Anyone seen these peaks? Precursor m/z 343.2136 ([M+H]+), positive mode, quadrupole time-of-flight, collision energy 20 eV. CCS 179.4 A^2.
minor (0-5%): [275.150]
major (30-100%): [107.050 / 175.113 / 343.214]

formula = C19H26N4O2
smiles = OC1(Cn2ccnn2)CCN(Cc2ccccc2OC2CCCC2)C1
